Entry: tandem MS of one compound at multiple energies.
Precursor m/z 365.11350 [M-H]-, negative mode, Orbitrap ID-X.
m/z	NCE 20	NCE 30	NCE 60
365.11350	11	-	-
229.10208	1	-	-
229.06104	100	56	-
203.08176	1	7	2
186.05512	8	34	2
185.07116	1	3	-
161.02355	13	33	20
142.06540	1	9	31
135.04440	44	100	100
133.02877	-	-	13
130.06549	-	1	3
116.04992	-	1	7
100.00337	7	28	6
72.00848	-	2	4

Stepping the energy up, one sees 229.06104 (C12H9N2O3-) lose its lead to 135.04440 (C8H7O2-).
List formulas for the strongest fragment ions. 229.06104 C12H9N2O3-; 186.05512 C11H8NO2-; 161.02355 C9H5O3-; 142.06540 C10H8N-; 135.04440 C8H7O2-; 133.02877 C8H5O2-; 100.00337 C3H2NO3-
State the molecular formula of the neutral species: C20H18N2O5
Into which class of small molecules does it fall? Carboxylic acids and derivatives
Tentative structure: O=C(C=Cc1ccc(O)c(O)c1)NC(Cc1c[nH]c2ccccc12)C(=O)O
Compound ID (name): N-Caffeoyltryptophan
